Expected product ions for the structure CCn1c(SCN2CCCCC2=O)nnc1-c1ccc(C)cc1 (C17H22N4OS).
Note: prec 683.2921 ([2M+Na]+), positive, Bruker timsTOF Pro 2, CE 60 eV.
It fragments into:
Intense (>30%): 353.1414 [C17H22N4NaOS+]. Moderate (5-30%): 242.0725 [C11H13N3NaS+] 112.0760 [C6H10NO+] 84.0811 [C5H10N+].
CCS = 265.0
